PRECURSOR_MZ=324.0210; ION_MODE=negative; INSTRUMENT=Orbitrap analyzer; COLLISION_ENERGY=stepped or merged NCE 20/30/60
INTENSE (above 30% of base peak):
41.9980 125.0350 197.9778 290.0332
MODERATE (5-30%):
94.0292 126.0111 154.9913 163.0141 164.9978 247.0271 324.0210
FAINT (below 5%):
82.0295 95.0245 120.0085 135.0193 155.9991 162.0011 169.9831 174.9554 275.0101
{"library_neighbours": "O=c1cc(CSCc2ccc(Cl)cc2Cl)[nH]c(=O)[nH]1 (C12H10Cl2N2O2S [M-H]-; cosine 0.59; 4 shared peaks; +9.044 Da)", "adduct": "[M-H]-", "candidate_formulas": "C11H8FN5O4S (+0.5 ppm), C13H12ClN3O3S (-1.6 ppm), C9H13FN3O5PS (-4.6 ppm); 48 CHNOPSFCl formulas within 5 ppm", "formula": "C13H12ClN3O3S", "diagnostic_ions": "41.9980 = cyanate", "smiles": "O=C(CSCc1cc(=O)[nH]c(=O)[nH]1)Nc1ccc(Cl)cc1"}
